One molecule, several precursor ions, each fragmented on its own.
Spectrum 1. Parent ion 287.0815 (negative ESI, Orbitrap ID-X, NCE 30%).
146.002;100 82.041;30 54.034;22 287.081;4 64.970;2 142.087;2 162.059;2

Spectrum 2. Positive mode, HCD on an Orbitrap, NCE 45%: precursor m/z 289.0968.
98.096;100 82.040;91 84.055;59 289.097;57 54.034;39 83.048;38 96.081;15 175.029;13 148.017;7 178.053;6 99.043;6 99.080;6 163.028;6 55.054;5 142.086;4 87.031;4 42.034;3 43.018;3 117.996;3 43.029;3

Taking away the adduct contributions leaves 288.0888 from 287.0815 as [M-H]-; 288.0895 from 289.0968 as [M+H]+.
FORMULA	C10H16N4O4S
FRAGMENTS	from the [M+H]+ precursor, 98.096 C6H12N+, 84.055 C3H6N3+, 83.048 C3H5N3+, 82.040 C3H4N3+, 54.034 C3H4N+
SMILES	Cn1nncc1S(=O)(=O)N1CCC(C)(C)C1C(=O)O
